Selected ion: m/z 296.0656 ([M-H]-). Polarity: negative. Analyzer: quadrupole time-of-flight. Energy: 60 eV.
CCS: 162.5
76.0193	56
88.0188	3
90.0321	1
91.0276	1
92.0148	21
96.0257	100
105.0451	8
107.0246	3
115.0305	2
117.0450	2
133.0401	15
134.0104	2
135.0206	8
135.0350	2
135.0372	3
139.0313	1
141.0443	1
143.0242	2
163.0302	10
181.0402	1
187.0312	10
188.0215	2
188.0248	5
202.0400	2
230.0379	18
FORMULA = C13H10F3N3O2
PRECURSOR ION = C13H9F3N3O2-
FRAGMENTS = 230.0379 C11H5FN3O2-, 135.0206 C6H3N2O2-, 133.0401 C7H5N2O-, 105.0451 C6H5N2-, 96.0257 C5H3FN-, 76.0193 C5H2N-
SMILES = O=C(Nc1cccc(OCC(F)F)n1)c1cncc(F)c1
